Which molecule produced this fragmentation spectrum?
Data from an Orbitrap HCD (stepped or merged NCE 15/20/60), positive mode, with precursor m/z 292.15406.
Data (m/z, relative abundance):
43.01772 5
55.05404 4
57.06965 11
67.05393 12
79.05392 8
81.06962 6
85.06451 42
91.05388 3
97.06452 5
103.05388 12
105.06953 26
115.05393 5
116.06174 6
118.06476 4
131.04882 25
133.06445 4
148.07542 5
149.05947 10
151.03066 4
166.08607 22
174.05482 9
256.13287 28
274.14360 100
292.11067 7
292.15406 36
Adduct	[M+H]+
Formula	C16H21NO4
Smiles	O=C(CC1CCCCO1)NCCc1cccc(C(=O)O)c1
